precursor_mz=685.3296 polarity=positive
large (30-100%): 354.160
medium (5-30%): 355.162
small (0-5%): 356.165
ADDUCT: [2M+Na]+
FORMULA: C18H22FN3O2
PRECURSOR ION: C36H44F2N6NaO4+
RDBE: 9
INSTRUMENT: Bruker timsTOF Pro 2
COLLISION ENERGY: 20/40/60 eV combined
CCS: 259.7
